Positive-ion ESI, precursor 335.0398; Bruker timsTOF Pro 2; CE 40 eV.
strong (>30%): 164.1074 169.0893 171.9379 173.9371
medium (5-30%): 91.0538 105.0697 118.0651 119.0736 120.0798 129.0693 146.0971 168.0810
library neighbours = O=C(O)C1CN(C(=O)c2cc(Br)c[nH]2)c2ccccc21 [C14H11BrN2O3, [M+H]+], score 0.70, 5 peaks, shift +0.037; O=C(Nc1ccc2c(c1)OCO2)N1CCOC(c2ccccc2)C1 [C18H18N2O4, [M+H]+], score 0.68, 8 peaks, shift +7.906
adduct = [M+H]+
formula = C15H15BrN2O2
diagnostic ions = 91.0538 = benzyl/tropylium
smiles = O=C(c1cc(Br)c[nH]1)N1CCOC(c2ccccc2)C1
